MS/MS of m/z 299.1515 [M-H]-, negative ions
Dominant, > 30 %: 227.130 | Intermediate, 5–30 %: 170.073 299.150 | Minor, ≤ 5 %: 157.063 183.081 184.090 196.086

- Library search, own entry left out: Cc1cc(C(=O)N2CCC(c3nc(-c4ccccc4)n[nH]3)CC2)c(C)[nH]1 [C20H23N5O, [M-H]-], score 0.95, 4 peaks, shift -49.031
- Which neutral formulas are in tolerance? C16H20N4O2 (+0.5 ppm), C11H20F4N4O (+4.8 ppm), C9H25N4O5P (+8.4 ppm); 27 CHNOPSFCl formulas within 10 ppm
- What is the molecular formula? C16H20N4O2
- Top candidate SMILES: O=C(O)CCN1CCC(c2nc(-c3ccccc3)n[nH]2)CC1
- Any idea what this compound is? 3-[4-(3-phenyl-1H-1,2,4-triazol-5-yl)piperidin-1-yl]propanoic acid
- Which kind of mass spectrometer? Bruker timsTOF Pro 2
- Collision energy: stepped 20/40/60 eV
- CCS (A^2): 185.4
